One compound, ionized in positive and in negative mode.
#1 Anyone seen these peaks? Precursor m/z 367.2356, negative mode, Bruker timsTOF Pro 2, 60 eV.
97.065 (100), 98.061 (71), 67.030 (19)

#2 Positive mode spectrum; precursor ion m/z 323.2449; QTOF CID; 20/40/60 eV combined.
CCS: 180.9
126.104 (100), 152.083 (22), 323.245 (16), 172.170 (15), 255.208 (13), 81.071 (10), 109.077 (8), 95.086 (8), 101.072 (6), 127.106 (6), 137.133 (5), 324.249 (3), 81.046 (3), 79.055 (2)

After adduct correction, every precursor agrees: 322.2374 from 367.2356 as [M+HCOO]-, 322.2376 from 323.2449 as [M+H]+.
FORMULA	C17H30N4O2
FRAGMENTS	from the [M+HCOO]- precursor, 98.061 C5H8NO-; 97.065 C6H9O-; 67.030 C3H3N2-
SMILES	CC(Cn1cccn1)NC(=O)NC(C(C)C)C1(CO)CCCC1
